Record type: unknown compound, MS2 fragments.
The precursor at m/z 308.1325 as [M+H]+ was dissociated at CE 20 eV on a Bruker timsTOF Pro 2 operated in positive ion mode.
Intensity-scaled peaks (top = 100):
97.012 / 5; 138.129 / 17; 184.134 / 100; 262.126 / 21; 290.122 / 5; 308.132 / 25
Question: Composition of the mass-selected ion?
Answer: C16H22NO3S+
Question: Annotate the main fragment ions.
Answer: 262.126 C15H20NOS+, 184.134 C10H18NO2+, 138.129 C9H16N+
Question: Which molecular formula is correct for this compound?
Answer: C16H21NO3S
Question: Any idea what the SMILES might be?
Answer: O=C(O)C1CCC2CCCCC2N1C(=O)Cc1ccsc1
